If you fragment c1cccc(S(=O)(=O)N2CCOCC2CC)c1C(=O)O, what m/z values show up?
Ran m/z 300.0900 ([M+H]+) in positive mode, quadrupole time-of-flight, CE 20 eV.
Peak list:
strong (>30%): 184.991 210.023
medium (5-30%): 116.107 212.020 228.033
weak (<5%): 186.987 300.089
CCS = 156.9
